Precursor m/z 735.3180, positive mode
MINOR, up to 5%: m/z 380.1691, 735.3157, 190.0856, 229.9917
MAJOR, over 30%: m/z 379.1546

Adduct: [2M+Na]+
Neutral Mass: 356.1649
Formula: C19H21FN4O2
Instrument: Bruker timsTOF Pro 2
Collision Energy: 20/40/60 eV combined
Ccs: 264.3
